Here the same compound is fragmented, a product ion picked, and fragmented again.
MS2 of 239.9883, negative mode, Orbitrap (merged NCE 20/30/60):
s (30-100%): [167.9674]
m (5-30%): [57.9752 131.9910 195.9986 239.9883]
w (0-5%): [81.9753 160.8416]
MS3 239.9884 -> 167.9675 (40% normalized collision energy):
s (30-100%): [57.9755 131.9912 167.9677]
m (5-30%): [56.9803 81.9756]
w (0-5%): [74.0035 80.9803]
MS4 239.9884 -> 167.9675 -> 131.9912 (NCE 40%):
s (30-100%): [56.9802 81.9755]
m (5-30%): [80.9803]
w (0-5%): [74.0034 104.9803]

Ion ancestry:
C10H7ClNO2S- -(C3H4O2)-> C7H3ClNS- -(ClH)-> C7H2NS-
Ion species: [M-H]-
What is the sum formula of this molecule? C10H8ClNO2S
Candidate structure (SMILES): O=C(O)CCc1nc2cc(Cl)ccc2s1
